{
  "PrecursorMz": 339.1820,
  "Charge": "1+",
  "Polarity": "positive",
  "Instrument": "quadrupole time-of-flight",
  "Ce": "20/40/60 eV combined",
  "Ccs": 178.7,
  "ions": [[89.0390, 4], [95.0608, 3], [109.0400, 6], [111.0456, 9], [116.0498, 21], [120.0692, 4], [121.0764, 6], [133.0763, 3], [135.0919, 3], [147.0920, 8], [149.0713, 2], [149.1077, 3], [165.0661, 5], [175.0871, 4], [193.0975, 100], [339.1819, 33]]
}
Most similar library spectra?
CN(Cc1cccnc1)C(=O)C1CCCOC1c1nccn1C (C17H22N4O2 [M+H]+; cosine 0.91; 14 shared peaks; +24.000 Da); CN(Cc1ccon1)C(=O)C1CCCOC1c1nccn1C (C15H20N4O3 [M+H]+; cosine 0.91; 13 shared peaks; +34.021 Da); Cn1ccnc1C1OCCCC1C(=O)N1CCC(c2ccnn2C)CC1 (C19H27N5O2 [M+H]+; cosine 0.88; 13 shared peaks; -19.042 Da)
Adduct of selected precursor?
[M+H]+
Candidate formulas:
C19H22N4O2 (+1.3 ppm), C16H26ClF3N2 (+3.1 ppm), C13H27ClN4O4 (+7.8 ppm), C16H32ClO3P (-9.0 ppm), C14H20F2N8 (-9.4 ppm); 39 CHNOPSFCl formulas within 10 ppm
Formula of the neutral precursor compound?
C19H22N4O2
Groups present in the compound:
amide; nitrile; benzene ring; imidazole
Best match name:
(2R,3R)-N-[(4-cyanophenyl)methyl]-N-methyl-2-(1-methyl-1H-imidazol-2-yl)oxane-3-carboxamide
Best-matching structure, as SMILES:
CN(Cc1ccc(C#N)cc1)C(=O)C1CCCOC1c1nccn1C
